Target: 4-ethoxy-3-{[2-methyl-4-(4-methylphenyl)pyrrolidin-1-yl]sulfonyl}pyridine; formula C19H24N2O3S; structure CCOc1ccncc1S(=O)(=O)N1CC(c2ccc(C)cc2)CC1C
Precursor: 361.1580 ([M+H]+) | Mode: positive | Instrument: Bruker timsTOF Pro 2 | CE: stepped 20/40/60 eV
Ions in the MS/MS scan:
DOMINANT (>30%)	105.0703 [C8H9+], 157.9912 [C5H4NO3S+], 159.1173 [C12H15+], 333.1273 [C17H21N2O3S+], 361.1588 [C19H25N2O3S+]
INTERMEDIATE (5-30%)	131.0844 [C10H11+], 174.1284 [C12H16N+], 175.0178
Ion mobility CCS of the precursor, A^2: 189.1
